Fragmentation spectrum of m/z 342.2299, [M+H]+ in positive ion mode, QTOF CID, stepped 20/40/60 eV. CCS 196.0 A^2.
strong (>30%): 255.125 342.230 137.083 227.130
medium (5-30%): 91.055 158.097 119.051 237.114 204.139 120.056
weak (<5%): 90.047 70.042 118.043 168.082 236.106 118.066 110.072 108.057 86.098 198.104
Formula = C19H27N5O
Groups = amide; tertiary amine; benzene ring; pyrrolidine
Smiles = CCN(Cc1ccc(C(=O)N2CCC(c3nnc[nH]3)C2)cc1)C(C)C
